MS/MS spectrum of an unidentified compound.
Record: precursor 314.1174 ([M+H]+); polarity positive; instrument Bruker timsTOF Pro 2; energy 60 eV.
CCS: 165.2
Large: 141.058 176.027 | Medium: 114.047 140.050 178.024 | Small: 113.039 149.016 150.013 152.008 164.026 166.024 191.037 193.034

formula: C16H16ClN5
name: 5-chloro-8-{[3-(1H-1,2,3-triazol-1-yl)pyrrolidin-1-yl]methyl}quinoline
smiles: c12ncccc1c(Cl)ccc2CN1CCC(n2ccnn2)C1
